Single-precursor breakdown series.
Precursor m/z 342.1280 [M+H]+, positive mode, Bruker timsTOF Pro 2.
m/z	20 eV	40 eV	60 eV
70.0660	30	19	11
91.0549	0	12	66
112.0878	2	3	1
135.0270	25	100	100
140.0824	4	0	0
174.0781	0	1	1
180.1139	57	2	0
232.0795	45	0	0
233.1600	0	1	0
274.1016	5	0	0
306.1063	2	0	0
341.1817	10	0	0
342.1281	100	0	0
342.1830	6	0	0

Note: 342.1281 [C18H20N3O2S+] is the top peak at low CE, replaced by 135.0270 [C8H7S+] once the energy is high.
For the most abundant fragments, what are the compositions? 232.0795 C13H14NOS+; 180.1139 C9H14N3O+; 135.0270 C8H7S+; 91.0549 C7H7+; 70.0660 C4H8N+
What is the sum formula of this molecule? C18H19N3O2S
Write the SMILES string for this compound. C1(C(=O)N2CCCC2c2noc(C3CC3)n2)Cc2ccccc2S1
